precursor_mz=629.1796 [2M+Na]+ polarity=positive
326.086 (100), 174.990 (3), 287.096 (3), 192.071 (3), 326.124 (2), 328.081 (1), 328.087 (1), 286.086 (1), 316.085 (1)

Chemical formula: C13H21NO3S2. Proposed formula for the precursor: C26H42N2NaO6S4+. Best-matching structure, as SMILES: Cc1cc(S(=O)(=O)N2CCCCC2C(C)O)sc1C. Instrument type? Bruker timsTOF Pro 2. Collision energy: 60 eV. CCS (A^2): 248.3.
